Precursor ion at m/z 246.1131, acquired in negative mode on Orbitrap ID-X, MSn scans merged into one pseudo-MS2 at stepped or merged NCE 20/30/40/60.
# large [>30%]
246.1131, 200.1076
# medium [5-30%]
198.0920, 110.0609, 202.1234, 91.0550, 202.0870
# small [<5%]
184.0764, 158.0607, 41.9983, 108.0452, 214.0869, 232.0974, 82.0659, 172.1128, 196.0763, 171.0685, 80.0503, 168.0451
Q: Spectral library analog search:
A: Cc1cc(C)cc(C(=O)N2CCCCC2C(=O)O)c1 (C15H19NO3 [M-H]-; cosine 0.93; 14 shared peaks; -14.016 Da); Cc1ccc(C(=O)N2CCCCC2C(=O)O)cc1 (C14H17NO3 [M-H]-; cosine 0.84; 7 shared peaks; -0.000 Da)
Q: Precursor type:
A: [M-H]-
Q: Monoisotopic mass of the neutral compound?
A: 247.1208
Q: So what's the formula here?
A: C14H17NO3
Q: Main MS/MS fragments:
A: 202.1234 C13H16NO-, 202.0870 C12H12NO2-, 200.1076 C13H14NO-, 198.0920 C13H12NO-, 184.0764 C12H10NO-, 158.0607 C10H8NO-, 110.0609 C6H8NO-, 91.0550 C7H7-
Q: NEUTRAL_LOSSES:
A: CO2 (carbon dioxide) to 202.1234, CH2O2 (formic acid (or H2O + CO)) to 200.1076
Q: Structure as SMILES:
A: Cc1cccc(C(=O)N2CCCCC2C(=O)O)c1
Q: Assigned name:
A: 1-(3-METHYLBENZOYL)PIPERIDINE-2-CARBOXYLIC ACID
